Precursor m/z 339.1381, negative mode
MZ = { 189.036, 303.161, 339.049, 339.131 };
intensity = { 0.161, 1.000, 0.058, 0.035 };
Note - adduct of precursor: [M+Cl]-
What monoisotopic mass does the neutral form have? 304.1688
What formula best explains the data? C19H20N4
Structural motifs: benzene ring, imidazole
Connectivity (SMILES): CCCc1nc2c(C)cc(-c3nc4ccccc4n3C)cc2[nH]1
MS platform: Orbitrap ID-X
Which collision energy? 15% (normalized)
